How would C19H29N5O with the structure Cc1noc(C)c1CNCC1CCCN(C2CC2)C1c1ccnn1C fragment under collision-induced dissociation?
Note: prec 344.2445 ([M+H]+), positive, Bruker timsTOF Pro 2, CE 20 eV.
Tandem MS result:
110.060 (0.13) (C6H8NO+)
124.113 (0.04) (C8H14N+)
139.086 (0.04) (C7H11N2O+)
149.108 (0.07) (C9H13N2+)
206.166 (1.00) (C12H20N3+)
218.165 (0.05) (C13H20N3+)
235.192 (0.04) (C13H23N4+)
344.245 (0.18) (C19H30N5O+)
Ion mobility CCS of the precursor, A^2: 180.2
